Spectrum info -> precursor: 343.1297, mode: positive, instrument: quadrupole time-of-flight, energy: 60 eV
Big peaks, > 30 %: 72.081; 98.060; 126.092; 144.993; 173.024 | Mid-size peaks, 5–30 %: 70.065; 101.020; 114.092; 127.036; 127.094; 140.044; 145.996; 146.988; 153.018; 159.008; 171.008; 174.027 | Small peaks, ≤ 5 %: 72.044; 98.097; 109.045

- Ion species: [M+H]+
- Anyone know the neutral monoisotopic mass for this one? 342.1214
- The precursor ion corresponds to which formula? C16H21F2N2O2S+
- Any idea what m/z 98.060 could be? C5H8NO+
- Interpret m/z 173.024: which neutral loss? C8H14N2O2
- Peaks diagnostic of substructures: 109.045 = fluorobenzyl, 70.065 = pyrrolinium (proline/pyrrolidine immonium)
- Best-fit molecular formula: C16H20F2N2O2S
- RDBE: 7
- Substructure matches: amide, thioether, benzene ring, pyrrolidine, aryl fluoride
- Suggested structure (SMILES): c1(SCCC(=O)NCCC(=O)N2CCCC2)cc(F)ccc1F
